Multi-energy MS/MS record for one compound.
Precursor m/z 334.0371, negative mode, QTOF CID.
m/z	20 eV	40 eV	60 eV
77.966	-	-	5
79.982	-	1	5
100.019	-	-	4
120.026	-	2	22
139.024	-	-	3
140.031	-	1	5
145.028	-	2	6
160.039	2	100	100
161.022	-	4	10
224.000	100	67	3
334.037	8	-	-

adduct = [M-H]-
formula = C13H12F3NO4S
smiles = O=C(O)C1C=CC(NS(=O)(=O)c2cccc(C(F)(F)F)c2)C1
name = 4-[3-(trifluoromethyl)benzenesulfonamido]cyclopent-2-ene-1-carboxylic acid
